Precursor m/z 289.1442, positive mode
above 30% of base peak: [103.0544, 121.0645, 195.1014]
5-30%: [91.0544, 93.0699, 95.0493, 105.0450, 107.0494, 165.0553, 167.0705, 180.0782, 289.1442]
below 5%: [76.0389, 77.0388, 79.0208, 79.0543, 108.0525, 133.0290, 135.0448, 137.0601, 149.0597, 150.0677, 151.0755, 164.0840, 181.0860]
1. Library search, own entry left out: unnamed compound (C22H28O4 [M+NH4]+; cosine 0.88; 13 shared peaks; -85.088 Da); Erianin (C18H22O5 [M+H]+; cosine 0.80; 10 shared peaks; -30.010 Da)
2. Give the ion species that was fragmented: [M+H]+
3. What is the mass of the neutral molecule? 288.1362
4. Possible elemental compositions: C9H22ClFN4O3 (+1.7 ppm), C17H20O4 (+2.7 ppm), C15H25FS2 (-4.3 ppm); 13 CHNOPSFCl formulas within 5 ppm
5. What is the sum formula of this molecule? C17H20O4
6. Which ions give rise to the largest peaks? 195.1014 C11H15O3+, 121.0645 C8H9O+, 103.0544 C8H7+
7. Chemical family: Phenylpropanoids and polyketides / Stilbenes
8. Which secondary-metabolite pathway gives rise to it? Shikimates and Phenylpropanoids > Stilbenoids > Monomeric stilbenes
9. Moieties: phenol; methoxy; benzene ring
10. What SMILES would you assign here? c1ccc(CCc2cc(OC)c(OC)c(OC)c2)c(O)c1
11. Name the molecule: Batatasin V
12. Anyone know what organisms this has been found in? Empetrum nigrum, Dioscorea preussii, Dioscorea floribunda
13. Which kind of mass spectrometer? Orbitrap ID-X
14. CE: merged NCE 20/30/60
